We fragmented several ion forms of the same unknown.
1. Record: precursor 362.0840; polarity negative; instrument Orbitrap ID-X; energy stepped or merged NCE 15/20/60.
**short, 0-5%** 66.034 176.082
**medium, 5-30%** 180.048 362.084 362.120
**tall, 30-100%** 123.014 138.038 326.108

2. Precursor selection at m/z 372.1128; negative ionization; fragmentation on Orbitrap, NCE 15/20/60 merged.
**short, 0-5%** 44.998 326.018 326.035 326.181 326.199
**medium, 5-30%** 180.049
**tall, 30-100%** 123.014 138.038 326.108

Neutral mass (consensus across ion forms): 327.1146 from 362.0840 as [M+Cl]-; 327.1146 from 372.1128 as [M+HCOO]-
1. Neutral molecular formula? C16H17N5OS
2. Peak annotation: from the [M+HCOO]- precursor, 326.108 C16H16N5OS-; 180.049 C9H10NOS-; 138.038 C7H8NS-; 123.014 C6H5NS-
3. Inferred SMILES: CSc1ccc(NC(=O)CCNc2cnc3cnccn23)cc1
4. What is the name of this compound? 3-({IMIDAZO[1,2-A]PYRAZIN-3-YL}AMINO)-N-[4-(METHYLSULFANYL)PHENYL]PROPANAMIDE
